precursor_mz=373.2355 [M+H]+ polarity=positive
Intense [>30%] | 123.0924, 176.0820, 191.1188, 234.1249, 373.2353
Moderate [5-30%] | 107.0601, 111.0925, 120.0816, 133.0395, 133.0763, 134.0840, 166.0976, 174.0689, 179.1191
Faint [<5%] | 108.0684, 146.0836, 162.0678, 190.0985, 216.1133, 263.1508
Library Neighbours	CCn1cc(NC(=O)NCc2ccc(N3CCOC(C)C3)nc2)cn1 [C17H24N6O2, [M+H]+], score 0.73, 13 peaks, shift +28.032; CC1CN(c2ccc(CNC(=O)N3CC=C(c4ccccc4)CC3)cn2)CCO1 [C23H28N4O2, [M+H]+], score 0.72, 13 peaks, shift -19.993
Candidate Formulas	C19H28N6O2 (+2.3 ppm), C15H34ClFN4O3 (-5.7 ppm), C14H26F2N10 (-7.5 ppm), C12H33FN8S2 (+7.7 ppm), C24H28N4 (-8.5 ppm); 42 CHNOPSFCl formulas within 10 ppm
Formula	C19H28N6O2
Fragments	234.1249 C12H16N3O2+; 191.1188 C11H15N2O+; 176.0820 C9H10N3O+; 166.0976 C8H12N3O+; 134.0840 C8H10N2+; 133.0763 C8H9N2+; 123.0924 C7H11N2+; 111.0925 C6H11N2+
Smiles	C(=O)(NCc1ccc(N2CCOC(C)C2)nc1)NCc1c(C)nn(C)c1C
Instrument	Bruker timsTOF Pro 2
Collision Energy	20/40/60 eV combined
Ccs	184.9
